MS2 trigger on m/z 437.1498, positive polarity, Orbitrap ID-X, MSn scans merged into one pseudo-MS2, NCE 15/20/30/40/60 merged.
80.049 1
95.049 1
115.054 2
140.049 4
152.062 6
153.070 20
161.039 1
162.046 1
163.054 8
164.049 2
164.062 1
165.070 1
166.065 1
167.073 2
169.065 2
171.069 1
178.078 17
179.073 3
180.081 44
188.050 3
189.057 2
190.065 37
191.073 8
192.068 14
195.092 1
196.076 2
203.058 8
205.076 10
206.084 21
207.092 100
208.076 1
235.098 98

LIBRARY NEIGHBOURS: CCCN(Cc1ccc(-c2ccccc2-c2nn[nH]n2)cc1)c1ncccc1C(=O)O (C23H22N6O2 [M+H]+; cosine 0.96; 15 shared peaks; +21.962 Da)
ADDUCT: [M+H]+
FORMULA: C22H21ClN6O2
FRAGMENTS: 235.098 C14H11N4+; 207.092 C14H11N2+; 153.070 C12H9+
NAME: Losartan carboxylic acid
SMILES: CCCCc1nc(Cl)c(C(=O)O)n1Cc1ccc(-c2ccccc2-c2nn[nH]n2)cc1
